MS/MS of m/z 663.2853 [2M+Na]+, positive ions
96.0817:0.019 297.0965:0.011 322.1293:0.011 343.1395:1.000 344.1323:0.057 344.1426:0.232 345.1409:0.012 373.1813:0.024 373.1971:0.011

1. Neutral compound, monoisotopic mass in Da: 320.1485
2. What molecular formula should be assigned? C15H20N4O4
3. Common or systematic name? N-[(oxan-4-yl)[3-(propan-2-yl)-1,2,4-oxadiazol-5-yl]methyl]-1,2-oxazole-3-carboxamide
4. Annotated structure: CC(C)c1noc(C(NC(=O)c2ccon2)C2CCOCC2)n1
5. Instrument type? Bruker timsTOF Pro 2
6. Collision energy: stepped 20/40/60 eV
7. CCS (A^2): 258.2
